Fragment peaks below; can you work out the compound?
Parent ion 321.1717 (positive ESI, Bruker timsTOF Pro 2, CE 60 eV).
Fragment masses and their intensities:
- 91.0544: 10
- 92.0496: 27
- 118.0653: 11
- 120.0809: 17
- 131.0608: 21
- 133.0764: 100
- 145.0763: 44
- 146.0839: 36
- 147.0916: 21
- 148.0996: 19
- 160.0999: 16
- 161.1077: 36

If [M+H]+ is correct, the neutral compound is 321.1717 - 1.0073 = 320.1644 Da.
Accurate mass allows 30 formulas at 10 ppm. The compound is C19H20N4O (+2.2 ppm, 12 rings plus double bonds).
Top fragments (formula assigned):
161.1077 C10H13N2+, loss of C9H8N2O
148.0996 C9H12N2+, loss of C10H9N2O
147.0916 C9H11N2+, loss of C10H10N2O
146.0839 C9H10N2+, loss of C10H11N2O
145.0763 C9H9N2+, loss of C10H12N2O
133.0764 C8H9N2+, loss of C11H12N2O
131.0608 C8H7N2+, loss of C11H14N2O
120.0809 C8H10N+, loss of C11H11N3O
92.0496 C6H6N+, loss of C13H15N3O
Fragment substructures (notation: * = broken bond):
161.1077 *CN1CCN(C)c2ccccc21
148.0996 *N1CCN(C)c2ccccc21
147.0916 *N1CCN(C)c2ccccc21
146.0839 *N1CCN(C)c2ccccc21
It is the C19H20N4O compound drawn as Cc1ccc(-c2nnc(CN3CCN(C)c4ccccc43)o2)cc1.
